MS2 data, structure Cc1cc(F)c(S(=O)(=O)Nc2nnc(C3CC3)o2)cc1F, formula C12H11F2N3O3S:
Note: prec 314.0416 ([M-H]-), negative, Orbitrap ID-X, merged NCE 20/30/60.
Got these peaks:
-----
41.9981 (3)
77.9650 (3)
103.9681 (5)
107.0297 (41)
127.0360 (100)
163.0307 (16)
164.0385 (13)
167.0420 (8)
171.0257 (3)
190.9977 (61)
228.0004 (36)
229.0081 (3)
231.0039 (30)
246.0677 (7)
294.0350 (20)
314.0413 (36)
-----
